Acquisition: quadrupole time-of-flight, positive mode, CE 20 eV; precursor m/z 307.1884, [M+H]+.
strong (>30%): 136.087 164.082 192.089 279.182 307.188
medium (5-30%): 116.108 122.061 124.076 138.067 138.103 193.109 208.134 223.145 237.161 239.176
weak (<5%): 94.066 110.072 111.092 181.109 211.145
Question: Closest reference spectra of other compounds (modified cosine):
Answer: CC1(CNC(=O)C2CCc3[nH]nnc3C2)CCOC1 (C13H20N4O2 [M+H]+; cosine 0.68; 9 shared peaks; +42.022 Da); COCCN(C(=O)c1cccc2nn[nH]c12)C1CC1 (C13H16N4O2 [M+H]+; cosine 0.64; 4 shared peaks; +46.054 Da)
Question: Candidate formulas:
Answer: C16H25F3O2 (+1.5 ppm), C14H22N6O2 (+2.3 ppm), C13H26N2O6 (+6.7 ppm); 19 CHNOPSFCl formulas within 10 ppm
Question: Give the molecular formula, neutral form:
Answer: C14H22N6O2
Question: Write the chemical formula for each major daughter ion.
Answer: 239.176 C13H23N2O2+; 237.161 C13H21N2O2+; 223.145 C12H19N2O2+; 208.134 C12H18NO2+; 192.089 C8H10N5O+; 124.076 C7H10NO+; 122.061 C7H8NO+; 116.108 C6H14NO+
Question: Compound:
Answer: 4,5,7-trimethyl-N-[(oxan-3-yl)methyl]-4H,7H-[1,2,3,4]tetrazolo[1,5-a]pyrimidine-6-carboxamide
Question: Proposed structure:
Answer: CC1=C(C(=O)NCC2CCCOC2)C(C)n2nnnc2N1C
